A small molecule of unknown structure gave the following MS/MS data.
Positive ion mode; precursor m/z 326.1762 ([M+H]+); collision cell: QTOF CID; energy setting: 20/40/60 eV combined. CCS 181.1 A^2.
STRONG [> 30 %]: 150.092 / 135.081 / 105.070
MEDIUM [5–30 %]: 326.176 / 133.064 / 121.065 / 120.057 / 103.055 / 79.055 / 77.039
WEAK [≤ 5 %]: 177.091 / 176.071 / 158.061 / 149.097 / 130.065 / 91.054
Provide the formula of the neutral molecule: C20H23NO3. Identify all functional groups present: amide; phenol; methoxy; benzene ring. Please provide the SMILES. COc1cccc(C(C)CC(=O)N2CCc3ccc(O)cc3C2)c1.
